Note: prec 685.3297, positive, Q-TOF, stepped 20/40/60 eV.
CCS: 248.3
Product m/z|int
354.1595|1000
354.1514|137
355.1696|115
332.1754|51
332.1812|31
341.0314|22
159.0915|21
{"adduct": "[2M+Na]+", "formula": "C18H22FN3O2", "smiles": "CC(CNC(=O)N(C)C(C)c1ccncc1)Oc1ccccc1F"}
